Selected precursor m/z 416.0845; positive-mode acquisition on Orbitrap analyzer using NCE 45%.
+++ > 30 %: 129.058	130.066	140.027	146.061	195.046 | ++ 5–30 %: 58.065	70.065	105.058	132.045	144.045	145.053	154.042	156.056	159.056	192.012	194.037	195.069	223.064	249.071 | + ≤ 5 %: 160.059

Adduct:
[M+H]+
Molecular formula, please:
C20H18ClN3O3S
Canonical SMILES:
CN(C1CCN(c2ccccc2Cl)C1=O)S(=O)(=O)c1cccc2cnccc12
